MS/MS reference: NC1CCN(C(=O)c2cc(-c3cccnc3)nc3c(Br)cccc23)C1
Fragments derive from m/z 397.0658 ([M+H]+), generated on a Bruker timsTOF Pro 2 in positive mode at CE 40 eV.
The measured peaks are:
x=203.062 intensity=2
x=204.069 intensity=19
x=282.987 intensity=100
x=310.982 intensity=66
x=397.067 intensity=18
CCS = 194.2
